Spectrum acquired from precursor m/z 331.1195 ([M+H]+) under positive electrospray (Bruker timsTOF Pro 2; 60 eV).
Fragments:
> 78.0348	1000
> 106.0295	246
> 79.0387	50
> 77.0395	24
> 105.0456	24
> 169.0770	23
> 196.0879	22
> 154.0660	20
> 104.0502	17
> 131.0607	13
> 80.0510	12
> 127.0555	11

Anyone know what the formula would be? C19H14N4O2. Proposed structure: O=C(Nc1cc(-c2ccoc2)nn1-c1ccccc1)c1cccnc1.
